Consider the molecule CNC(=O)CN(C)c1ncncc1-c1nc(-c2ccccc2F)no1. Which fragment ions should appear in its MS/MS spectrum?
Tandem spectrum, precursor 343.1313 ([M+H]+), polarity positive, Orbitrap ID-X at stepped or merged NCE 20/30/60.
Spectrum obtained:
44.049[3%] C2H6N+, 66.034[6%], 81.044[9%] C4H5N2+, 82.028[20%] C4H4NO+, 108.055[18%] C5H6N3+, 109.039[17%], 136.050[60%], 149.051[3%], 150.066[3%] C7H8N3O+, 207.088[3%], 272.094[100%] C13H11FN5O+, 343.131[57%] C16H16FN6O2+
